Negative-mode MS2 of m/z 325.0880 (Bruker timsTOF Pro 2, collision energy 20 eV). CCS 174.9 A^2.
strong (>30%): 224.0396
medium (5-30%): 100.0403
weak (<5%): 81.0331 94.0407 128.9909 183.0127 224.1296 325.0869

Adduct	[M-H]-
Candidate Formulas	C14H16ClFN4O2 (+2.1 ppm), C11H20Cl2F4N2 (+4.0 ppm), C8H18ClF3N4O4 (-4.9 ppm), C9H14ClF3N8 (-9.0 ppm), C15H19FN2OS2 (+9.2 ppm); 73 CHNOPSFCl formulas within 10 ppm
Formula	C14H16ClFN4O2
Name	1-{1-[(4-chloro-3-fluorophenyl)methyl]-1H-pyrazol-5-yl}-3-[(2S)-1-hydroxypropan-2-yl]urea
Smiles	CC(CO)NC(=O)Nc1ccnn1Cc1ccc(Cl)c(F)c1
